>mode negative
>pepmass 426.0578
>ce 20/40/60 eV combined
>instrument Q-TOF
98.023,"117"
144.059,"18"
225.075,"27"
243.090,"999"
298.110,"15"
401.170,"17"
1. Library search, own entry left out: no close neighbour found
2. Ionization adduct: [M-H]-
3. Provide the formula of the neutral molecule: C19H18BrN5O2
4. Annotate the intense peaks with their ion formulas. 243.090 C12H11N4O2-, 98.023 C4H4NO2-
5. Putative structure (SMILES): O=C(NCCc1nnc2ccccn12)C1CC(=O)N(c2ccc(Br)cc2)C1
